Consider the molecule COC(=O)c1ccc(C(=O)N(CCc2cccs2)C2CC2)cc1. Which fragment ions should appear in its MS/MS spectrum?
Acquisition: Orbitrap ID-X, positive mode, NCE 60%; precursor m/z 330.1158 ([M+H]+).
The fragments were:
135.0445 999 C8H7O2+
151.0582 176 C9H11S+
79.0543 74 C6H7+
97.0109 70 C5H5S+
105.0702 49
67.0543 36 C5H7+
95.0494 33 C6H7O+
105.0339 28 C7H5O+
